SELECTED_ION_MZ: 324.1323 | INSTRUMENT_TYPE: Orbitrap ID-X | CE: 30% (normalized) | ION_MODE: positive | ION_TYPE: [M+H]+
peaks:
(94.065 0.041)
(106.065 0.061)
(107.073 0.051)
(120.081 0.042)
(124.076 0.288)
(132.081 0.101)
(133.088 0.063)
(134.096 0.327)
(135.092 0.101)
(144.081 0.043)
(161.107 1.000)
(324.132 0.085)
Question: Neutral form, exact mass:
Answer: 323.1245
Question: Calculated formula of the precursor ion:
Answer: C16H17F3N3O+
Question: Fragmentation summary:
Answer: 161.107 C10H13N2+; 135.092 C8H11N2+; 134.096 C9H12N+; 133.088 C9H11N+; 132.081 C9H10N+
Question: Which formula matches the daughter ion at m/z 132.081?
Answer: C9H10N+
Question: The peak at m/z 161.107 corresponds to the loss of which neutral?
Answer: C6H4F3NO
Question: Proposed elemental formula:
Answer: C16H16F3N3O
Question: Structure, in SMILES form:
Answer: n1ccc(OC2CN(Cc3cccc(C)n3)C2)cc1C(F)(F)F
